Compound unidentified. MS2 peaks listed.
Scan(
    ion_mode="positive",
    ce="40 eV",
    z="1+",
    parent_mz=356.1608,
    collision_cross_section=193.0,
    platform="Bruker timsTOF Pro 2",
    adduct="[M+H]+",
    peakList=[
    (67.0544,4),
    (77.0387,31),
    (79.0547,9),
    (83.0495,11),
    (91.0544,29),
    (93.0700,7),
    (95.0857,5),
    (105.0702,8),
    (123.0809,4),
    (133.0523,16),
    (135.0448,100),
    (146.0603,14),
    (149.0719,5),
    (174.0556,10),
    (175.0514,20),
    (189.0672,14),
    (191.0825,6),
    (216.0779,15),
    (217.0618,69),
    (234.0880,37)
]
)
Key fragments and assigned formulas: 234.0880 C11H12N3O3+, 217.0618 C11H9N2O3+, 135.0448 C8H7O2+. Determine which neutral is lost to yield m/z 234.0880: C8H10O. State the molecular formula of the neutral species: C19H21N3O4. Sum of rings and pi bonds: 11. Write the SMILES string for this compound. C#CC(NC(=O)Cc1nnc(-c2ccccc2OC)o1)C1CCOCC1.
